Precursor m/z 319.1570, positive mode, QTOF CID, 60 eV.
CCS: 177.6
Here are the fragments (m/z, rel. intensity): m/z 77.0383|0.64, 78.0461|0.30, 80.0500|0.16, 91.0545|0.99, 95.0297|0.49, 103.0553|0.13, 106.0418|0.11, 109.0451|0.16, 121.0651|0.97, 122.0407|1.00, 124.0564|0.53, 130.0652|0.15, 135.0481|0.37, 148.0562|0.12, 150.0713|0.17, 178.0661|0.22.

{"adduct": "[M+H]+", "formula": "C16H19FN4O2", "name": "1-(2-fluorophenyl)-3-[4-(3-hydroxybutyl)-1H-1,2,3-triazol-1-yl]pyrrolidin-2-one", "smiles": "CC(O)CCc1cn(C2CCN(c3ccccc3F)C2=O)nn1"}
